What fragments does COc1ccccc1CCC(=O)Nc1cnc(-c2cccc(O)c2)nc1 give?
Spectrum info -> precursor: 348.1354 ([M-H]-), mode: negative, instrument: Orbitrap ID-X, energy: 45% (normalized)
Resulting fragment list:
S, >30%: 186.066 [C10H8N3O-] | M, 5-30%: 41.998 [CNO-] / 118.029 / 171.056 [C10H7N2O-] / 187.051 / 226.061 [C12H8N3O2-] / 288.114 [C18H14N3O-] / 316.108 [C19H14N3O2-] / 348.135 [C20H18N3O3-] | W, <5%: 144.045 [C9H6NO-] / 159.056 / 200.082 [C11H10N3O-] / 210.067 [C12H8N3O-] / 272.082 / 286.098 [C18H12N3O-] / 314.093 [C19H12N3O2-]
